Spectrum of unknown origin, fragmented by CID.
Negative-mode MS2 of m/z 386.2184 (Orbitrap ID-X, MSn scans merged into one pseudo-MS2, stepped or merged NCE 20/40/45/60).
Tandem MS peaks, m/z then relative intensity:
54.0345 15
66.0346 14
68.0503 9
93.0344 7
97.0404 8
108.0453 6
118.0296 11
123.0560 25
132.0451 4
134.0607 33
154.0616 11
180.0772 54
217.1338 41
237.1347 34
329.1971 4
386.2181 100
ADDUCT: [M-H]-
FORMULA: C20H29N5O3
GROUPS: methoxy; tertiary amine; aniline nitrogen; benzene ring; piperazine; pyrimidine
SMILES: O(C)c1ccccc1N1CCN(CCCNc2cc(=O)n(C)c(=O)n2C)CC1
NAME: urapidil
